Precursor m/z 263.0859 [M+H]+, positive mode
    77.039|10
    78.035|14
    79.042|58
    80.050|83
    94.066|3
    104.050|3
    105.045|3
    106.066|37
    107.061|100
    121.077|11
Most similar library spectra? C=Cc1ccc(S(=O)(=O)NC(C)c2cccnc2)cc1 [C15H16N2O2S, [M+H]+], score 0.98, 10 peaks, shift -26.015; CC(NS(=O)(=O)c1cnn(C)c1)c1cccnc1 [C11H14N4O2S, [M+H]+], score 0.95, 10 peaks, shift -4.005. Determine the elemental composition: C13H14N2O2S. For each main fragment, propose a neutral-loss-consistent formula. 107.061 C6H7N2+, 106.066 C7H8N+, 80.050 C5H6N+, 79.042 C5H5N+, 78.035 C5H4N+. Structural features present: sulfonamide, benzene ring, pyridine. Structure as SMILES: O=S(=O)(NC(C)c1cccnc1)c1ccccc1. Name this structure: N-[1-(pyridin-3-yl)ethyl]benzenesulfonamide. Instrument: Bruker timsTOF Pro 2. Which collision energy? 60 eV. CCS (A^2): 161.3.
